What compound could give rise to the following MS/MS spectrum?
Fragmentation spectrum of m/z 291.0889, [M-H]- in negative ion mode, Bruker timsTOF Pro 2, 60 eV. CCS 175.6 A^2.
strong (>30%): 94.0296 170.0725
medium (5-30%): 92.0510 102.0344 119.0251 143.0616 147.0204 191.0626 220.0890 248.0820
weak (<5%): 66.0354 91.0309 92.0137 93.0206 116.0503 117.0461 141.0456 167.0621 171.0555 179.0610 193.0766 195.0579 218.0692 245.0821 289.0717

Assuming [M-H]-, what neutral mass results? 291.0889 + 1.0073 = 292.0962 Da.
45 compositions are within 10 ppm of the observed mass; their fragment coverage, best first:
C13H13FN4O3 -3.4 ppm, 100%
C14H17N2O3P -5.1 ppm, 100%
C16H12N4O2 +0.5 ppm, 99%
Fragment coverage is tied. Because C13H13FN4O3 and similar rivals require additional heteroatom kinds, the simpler C16H12N4O2 is chosen (+0.5 ppm; RDBE 13).
Fragment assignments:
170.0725 C10H8N3-, loss of C6H3NO2
119.0251 C6H3N2O-, loss of C10H8N2O
94.0296 C5H4NO-, loss of C11H7N3O
92.0137 C5H2NO-, loss of C11H9N3O
91.0309 C5H3N2-, loss of C11H8N2O2
66.0354 C4H4N-, loss of C12H7N3O2
Putative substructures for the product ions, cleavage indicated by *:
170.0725 *Nc1ccc(-c2ccccn2)cn1
94.0296 *c1cncc(O)c1
92.0137 *c1cncc(O)c1
91.0309 *Nc1ccc(*)cn1
Best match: N-{[2,3'-bipyridin]-6'-yl}-5-hydroxypyridine-3-carboxamide (C16H12N4O2), SMILES O=C(Nc1ccc(-c2ccccn2)cn1)c1cncc(O)c1
